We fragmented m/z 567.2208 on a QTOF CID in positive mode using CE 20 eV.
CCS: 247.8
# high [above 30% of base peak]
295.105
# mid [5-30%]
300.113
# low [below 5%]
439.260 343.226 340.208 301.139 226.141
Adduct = [2M+Na]+
Neutral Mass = 272.1161
Formula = C15H16N2O3
